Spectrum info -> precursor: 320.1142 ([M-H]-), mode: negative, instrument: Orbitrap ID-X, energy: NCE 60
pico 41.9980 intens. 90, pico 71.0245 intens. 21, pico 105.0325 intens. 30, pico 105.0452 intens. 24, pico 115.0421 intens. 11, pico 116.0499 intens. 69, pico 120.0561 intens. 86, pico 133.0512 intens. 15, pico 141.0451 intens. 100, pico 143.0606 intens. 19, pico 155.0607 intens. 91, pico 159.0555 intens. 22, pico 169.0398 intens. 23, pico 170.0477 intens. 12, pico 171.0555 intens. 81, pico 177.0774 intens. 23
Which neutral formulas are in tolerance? C17H23NOS2 (-2.0 ppm), C17H15N5O2 (-3.4 ppm), C8H22F2N5O2PS (+4.6 ppm), C11H19F4NO5 (+4.8 ppm); 24 CHNOPSFCl formulas within 5 ppm. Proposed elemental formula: C17H15N5O2. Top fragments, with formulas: 155.0607 C10H7N2-; 141.0451 C9H5N2-; 41.9980 CNO-. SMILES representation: Cn1cccc1-c1noc(CNC(=O)c2ccc3[nH]ccc3c2)n1.
